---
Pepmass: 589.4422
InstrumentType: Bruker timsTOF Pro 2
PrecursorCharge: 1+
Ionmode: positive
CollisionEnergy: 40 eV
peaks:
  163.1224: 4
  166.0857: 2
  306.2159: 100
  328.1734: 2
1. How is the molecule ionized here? [2M+Na]+
2. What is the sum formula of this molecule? C15H29N3O2
3. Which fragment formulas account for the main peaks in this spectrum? 306.2159 C15H29N3NaO2+; 163.1224 C10H15N2+
4. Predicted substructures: methoxy, tertiary amine, urea, pyrrolidine
5. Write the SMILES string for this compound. COC(CNC(=O)N1CCC(N2CCCC2)C1)C(C)C
6. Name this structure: N-(2-methoxy-3-methylbutyl)-[1,3'-bipyrrolidine]-1'-carboxamide
